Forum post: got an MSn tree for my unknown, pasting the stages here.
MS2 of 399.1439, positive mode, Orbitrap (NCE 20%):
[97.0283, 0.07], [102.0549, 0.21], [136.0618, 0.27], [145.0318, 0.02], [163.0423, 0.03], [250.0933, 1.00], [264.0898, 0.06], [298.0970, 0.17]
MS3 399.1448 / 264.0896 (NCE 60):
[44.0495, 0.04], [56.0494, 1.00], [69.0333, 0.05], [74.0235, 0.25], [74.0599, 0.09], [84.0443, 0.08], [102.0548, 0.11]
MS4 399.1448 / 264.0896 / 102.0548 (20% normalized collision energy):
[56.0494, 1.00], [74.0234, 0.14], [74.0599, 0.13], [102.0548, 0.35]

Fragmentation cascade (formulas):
C15H23N6O5S+, minus C5H5N5 gives C10H18NO5S+, minus C6H10O3S gives C4H8NO2+
- What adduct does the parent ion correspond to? [M]+
- Predicted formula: C15H23N6O5S+
- What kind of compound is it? 5-deoxy-5-thionucleosides
- What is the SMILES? C[S+](CCC(N)C(=O)O)CC1OC(n2cnc3c(N)ncnc32)C(O)C1O
- Compound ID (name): S-adenosyl-L-methionine
- Reported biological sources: Homo sapiens, Arabidopsis thaliana
